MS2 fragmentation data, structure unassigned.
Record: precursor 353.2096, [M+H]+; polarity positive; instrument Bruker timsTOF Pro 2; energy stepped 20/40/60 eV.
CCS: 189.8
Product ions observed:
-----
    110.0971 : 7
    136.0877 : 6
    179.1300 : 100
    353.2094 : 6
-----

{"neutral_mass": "352.2012", "fragments": "179.1300 C9H15N4+, 136.0877 C7H10N3+, 110.0971 C7H12N+", "formula": "C19H24N6O", "groups": "tertiary amine, benzene ring, piperidine", "smiles": "CCc1ccc(-c2noc(CN3CCCC(Cn4cncn4)C3)n2)cc1"}
